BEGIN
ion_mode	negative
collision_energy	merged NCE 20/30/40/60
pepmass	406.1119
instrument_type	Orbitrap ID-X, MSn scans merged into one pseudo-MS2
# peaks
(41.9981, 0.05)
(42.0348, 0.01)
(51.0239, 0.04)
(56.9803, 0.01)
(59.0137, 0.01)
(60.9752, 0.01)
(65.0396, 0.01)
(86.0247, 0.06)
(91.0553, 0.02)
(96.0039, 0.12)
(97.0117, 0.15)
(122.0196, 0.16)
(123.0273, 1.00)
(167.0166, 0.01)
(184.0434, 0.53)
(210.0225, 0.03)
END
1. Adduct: [M-H]-
2. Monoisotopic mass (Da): 407.1191
3. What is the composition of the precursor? C23H20NO4S-
4. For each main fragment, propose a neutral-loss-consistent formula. 184.0434 C8H10NO2S-, 123.0273 C7H7S-, 122.0196 C7H6S-, 97.0117 C5H5S-, 96.0039 C5H4S-, 86.0247 C3H4NO2-, 41.9981 CNO-
5. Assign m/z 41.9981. CNO-
6. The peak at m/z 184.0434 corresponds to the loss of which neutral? C15H10O2
7. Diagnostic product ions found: 41.9981 = cyanate
8. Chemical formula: C23H21NO4S
9. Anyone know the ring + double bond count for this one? 14
10. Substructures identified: carboxylic acid, carbamate, benzene ring, thiophene
11. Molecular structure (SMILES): C(C(=O)O)C(Cc1cccs1)NC(=O)OCC1c2ccccc2-c2ccccc21
